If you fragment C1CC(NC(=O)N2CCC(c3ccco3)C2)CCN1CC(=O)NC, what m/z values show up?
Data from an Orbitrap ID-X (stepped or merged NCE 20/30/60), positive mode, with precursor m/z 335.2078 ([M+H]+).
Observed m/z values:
<p m="44.049" h="7.0"/> "C2H6N+"
<p m="91.054" h="2.8"/> "C7H7+"
<p m="93.070" h="4.3"/> "C7H9+"
<p m="96.081" h="7.8"/> "C6H10N+"
<p m="103.054" h="6.4"/> "C8H7+"
<p m="121.065" h="3.6"/> "C8H9O+"
<p m="136.076" h="2.1"/> "C8H10NO+"
<p m="138.091" h="11.5"/> "C8H12NO+"
<p m="139.086" h="61.9"/> "C7H11N2O+"
<p m="198.124" h="100.0"/> "C9H16N3O2+"
<p m="335.207" h="2.0"/> "C17H27N4O3+"
